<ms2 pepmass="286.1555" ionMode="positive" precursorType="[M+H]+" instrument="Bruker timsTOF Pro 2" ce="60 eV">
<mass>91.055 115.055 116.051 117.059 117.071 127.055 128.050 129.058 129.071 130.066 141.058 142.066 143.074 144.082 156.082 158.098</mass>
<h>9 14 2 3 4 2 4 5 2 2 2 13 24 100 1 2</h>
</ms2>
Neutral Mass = 285.1477
Precursor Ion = C16H20N3O2+
Fragments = 144.082 C10H10N+; 143.074 C10H9N+; 115.055 C9H7+
Formula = C16H19N3O2
Rdbe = 9
Groups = amide, lactam, benzene ring, indole
Smiles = CCN1CN(C(=O)Cc2c[nH]c3c(C)cccc23)CC1=O
